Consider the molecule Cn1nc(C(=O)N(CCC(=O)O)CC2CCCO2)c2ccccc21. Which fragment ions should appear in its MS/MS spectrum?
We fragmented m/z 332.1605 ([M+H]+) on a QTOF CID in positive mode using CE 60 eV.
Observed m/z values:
<peaks>
77.039,11
104.050,23
129.045,3
131.061,5
159.056,100
</peaks>
Ion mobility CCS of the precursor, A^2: 176.8
